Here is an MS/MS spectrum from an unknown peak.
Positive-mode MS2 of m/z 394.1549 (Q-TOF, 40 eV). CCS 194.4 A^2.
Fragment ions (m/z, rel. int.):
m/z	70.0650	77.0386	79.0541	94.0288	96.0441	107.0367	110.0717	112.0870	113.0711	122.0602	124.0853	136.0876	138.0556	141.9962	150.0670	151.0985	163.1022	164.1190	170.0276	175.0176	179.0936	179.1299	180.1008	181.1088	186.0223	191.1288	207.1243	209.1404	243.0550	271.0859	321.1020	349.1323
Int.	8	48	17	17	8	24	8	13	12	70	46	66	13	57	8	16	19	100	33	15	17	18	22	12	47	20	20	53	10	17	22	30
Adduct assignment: [M+H]+
Theoretical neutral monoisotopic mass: 393.1471
Report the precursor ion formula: C17H24N5O4S+
Fragment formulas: 164.1190 C9H14N3+, 136.0876 C7H10N3+, 122.0602 C7H8NO+
m/z 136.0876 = C7H10N3+
Loss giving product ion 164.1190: C8H10N2O4S
Empirical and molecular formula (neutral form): C17H23N5O4S
Equivalents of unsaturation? 9
Which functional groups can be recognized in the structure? lactam; sulfonamide; pyridine; pyrazole
Please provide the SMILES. CCOc1ccc(S(=O)(=O)NC2CCCN(c3ccnn3CC)C2=O)cn1
